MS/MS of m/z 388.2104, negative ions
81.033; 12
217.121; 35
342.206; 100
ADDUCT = [M+HCOO]-
NEUTRAL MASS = 343.2121
CANDIDATE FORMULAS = C17H25N7O (+0.4 ppm), C12H25F4N7 (+4.2 ppm), C19H31F2NS (-6.8 ppm), C17H30FN3OS (+8.3 ppm); 24 CHNOPSFCl formulas within 10 ppm
FORMULA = C17H25N7O
NEUTRAL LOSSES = CH2O2 (formic acid from the adduct) to 342.206
SMILES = CCCC1CC1NC(=O)Nc1cnn(Cc2nnc3n2CCCC3)c1
INSTRUMENT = Bruker timsTOF Pro 2
COLLISION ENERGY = 20/40/60 eV combined
CCS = 202.3
